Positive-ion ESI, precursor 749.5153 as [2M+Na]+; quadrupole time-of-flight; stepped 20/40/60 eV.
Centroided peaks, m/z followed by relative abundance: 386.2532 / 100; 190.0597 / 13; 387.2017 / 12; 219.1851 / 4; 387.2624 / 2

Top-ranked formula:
C19H33N5O2
Fragmentation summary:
386.2532 C19H33N5NaO2+; 190.0597 C7H9N3NaO2+
Give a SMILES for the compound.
COCCn1cc(NC(=O)N2CCCC(CN3CCC(C)CC3)C2)cn1
